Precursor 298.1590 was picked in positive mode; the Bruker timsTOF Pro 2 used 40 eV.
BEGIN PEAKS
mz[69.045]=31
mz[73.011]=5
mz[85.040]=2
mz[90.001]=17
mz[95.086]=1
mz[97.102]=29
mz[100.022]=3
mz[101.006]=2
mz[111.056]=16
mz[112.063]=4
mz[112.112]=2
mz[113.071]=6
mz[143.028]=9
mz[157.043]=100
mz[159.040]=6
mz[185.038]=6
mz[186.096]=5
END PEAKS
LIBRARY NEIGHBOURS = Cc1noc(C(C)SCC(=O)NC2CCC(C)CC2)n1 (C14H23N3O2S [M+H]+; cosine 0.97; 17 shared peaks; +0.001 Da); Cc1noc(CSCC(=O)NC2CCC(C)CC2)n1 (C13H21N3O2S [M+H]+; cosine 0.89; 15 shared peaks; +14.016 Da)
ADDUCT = [M+H]+
FORMULA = C14H23N3O2S
FRAGMENTS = 157.043 C6H9N2OS+, 111.056 C5H7N2O+, 97.102 C7H13+, 90.001 C2H4NOS+, 69.045 C3H5N2+
SMILES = Cc1noc(C(C)SCC(=O)NC2CCCCC2C)n1
